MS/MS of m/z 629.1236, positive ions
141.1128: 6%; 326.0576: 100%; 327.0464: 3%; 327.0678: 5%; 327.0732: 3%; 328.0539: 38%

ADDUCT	[2M+Na]+
FORMULA	C13H15ClFNO4
PRECURSOR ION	C26H30Cl2F2N2NaO8+
SMILES	CCN(CCC(=O)O)C(=O)COc1ccc(F)c(Cl)c1
NAME	3-[2-(3-chloro-4-fluorophenoxy)-N-ethylacetamido]propanoic acid
INSTRUMENT	Bruker timsTOF Pro 2
COLLISION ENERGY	20 eV
CCS	224.0
